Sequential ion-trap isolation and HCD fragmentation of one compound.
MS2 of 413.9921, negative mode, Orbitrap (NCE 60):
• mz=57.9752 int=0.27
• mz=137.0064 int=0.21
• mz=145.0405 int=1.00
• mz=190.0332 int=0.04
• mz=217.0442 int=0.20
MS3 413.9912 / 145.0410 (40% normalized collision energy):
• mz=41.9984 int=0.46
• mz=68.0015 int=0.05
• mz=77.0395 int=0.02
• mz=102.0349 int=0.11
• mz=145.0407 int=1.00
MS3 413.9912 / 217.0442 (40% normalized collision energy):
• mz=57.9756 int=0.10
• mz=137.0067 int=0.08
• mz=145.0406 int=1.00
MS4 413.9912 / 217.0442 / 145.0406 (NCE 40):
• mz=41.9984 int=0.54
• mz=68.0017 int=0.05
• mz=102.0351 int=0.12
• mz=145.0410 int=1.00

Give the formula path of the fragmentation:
C18H13BrN3O2S-, minus C7H4BrNO gives C11H9N2OS-
Adduct: [M-H]-
Formula: C18H14BrN3O2S
Smiles: N(C(=O)c1ccccc1)c1nc(CC(=O)Nc2cccc(Br)c2)cs1
